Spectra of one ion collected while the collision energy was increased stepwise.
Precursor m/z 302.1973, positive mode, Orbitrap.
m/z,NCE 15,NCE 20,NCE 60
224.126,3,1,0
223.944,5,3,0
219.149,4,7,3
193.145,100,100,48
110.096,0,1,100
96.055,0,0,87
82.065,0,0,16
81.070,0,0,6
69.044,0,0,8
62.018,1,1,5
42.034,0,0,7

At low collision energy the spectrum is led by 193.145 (C10H17N4+); at high energy, 110.096 (C7H12N+) takes over.
Question: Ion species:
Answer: [M+H]+
Question: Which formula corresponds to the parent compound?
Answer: C16H23N5O
Question: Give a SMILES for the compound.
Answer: C1CC(COc2ncccc2C)CCN1Cc1nncn1C
